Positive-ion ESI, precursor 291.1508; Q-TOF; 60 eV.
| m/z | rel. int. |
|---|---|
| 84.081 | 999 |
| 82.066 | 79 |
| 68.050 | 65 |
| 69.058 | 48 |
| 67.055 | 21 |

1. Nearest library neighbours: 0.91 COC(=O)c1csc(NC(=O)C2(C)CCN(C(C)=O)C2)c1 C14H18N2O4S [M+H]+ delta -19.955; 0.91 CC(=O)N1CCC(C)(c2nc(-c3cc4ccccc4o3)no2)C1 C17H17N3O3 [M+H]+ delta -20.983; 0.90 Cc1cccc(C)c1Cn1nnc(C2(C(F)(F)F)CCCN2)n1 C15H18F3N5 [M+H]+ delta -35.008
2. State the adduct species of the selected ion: [M+H]+
3. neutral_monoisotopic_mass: 290.1431
4. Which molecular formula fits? C16H19FN2O2
5. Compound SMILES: c12cccc(F)c1CCN2C(=O)C1(C)CCN(C(C)=O)C1
